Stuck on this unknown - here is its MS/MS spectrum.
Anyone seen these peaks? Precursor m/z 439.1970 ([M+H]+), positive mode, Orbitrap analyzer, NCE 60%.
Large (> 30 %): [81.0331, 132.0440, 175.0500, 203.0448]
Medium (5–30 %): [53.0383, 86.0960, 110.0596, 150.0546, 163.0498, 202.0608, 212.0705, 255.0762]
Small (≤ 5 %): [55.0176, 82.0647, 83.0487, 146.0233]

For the [M+H]+ case the neutral comes to 439.1970 - 1.0073 = 438.1897 Da.
Got 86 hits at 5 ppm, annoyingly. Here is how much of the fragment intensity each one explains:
C21H28F2N4O2S -0.9 ppm, 100%
C17H27N8O4P +1.0 ppm, 100%
C23H26N4O5 -1.4 ppm, 100%
C16H23FN10O4 +2.2 ppm, 100%
Equal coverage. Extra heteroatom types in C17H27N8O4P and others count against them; C23H26N4O5 stands (-1.4 ppm, RDBE 13).
Peak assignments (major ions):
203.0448 C10H7N2O3+, loss of C13H20N2O2
202.0608 C10H8N3O2+, loss of C13H19NO3
175.0500 C9H7N2O2+, loss of C14H20N2O3
150.0546 C8H8NO2+, loss of C15H19N3O3
132.0440 C8H6NO+, loss of C15H21N3O4
81.0331 C5H5O+, loss of C18H22N4O4
53.0383 C4H5+, loss of C19H22N4O5
Here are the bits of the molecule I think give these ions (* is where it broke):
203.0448 *C(=O)Cn1c(=O)n(*)c(=O)c2ccccc21
150.0546 *CCC(=O)NCc1ccco1
81.0331 *Cc1ccco1
53.0383 *CCCC*
Solution: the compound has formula C23H26N4O5 and SMILES c1coc(CNC(=O)CCn2c(=O)c3ccccc3n(CC(=O)NC3CCCC3)c2=O)c1.
